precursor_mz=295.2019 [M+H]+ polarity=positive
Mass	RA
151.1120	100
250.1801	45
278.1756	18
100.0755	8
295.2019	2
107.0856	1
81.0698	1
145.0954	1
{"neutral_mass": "294.1943", "formula": "C16H26N2O3", "fragments": "278.1756 C16H24NO3+; 250.1801 C15H24NO2+; 151.1120 C10H15O+; 100.0755 C5H10NO+", "neutral_losses": "H3N (ammonia) to 278.1756, CH3NO (formamide (or NH3 + CO)) to 250.1801", "name": "(2S,4S)-1-[2-(4,4-dimethylcyclohexylidene)acetyl]-4-methoxypyrrolidine-2-carboxamide", "smiles": "COC1CC(C(N)=O)N(C(=O)C=C2CCC(C)(C)CC2)C1", "instrument": "Bruker timsTOF Pro 2", "collision_energy": "20 eV", "ccs": "175.7"}
